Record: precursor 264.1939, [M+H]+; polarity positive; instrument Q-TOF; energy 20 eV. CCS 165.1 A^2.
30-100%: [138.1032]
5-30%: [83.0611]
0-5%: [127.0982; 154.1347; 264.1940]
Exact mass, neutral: 263.1858
Formula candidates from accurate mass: C9H22FN7O (-1.4 ppm), C14H24F3N (+2.0 ppm), C12H21N7 (+3.0 ppm), C11H25N3O4 (+8.0 ppm), C9H25N7S (-9.8 ppm); 7 CHNOPSFCl formulas within 10 ppm
Elemental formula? C12H21N7
Product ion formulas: 138.1032 C7H12N3+, 83.0611 C4H7N2+
Give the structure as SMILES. CCCCn1nnnc1CNCCn1cc(C)cn1
